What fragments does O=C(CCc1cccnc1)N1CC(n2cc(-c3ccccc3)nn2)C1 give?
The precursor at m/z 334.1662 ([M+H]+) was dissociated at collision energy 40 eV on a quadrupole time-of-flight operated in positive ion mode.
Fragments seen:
(78.0342,5);(79.0415,5);(93.0568,7);(105.0700,7);(106.0653,78);(117.0707,8)
(129.0708,8);(134.0603,100);(144.0815,11);(149.0718,72);(156.0809,22);(163.0866,7)
(171.0925,6)
Ion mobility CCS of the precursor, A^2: 178.3
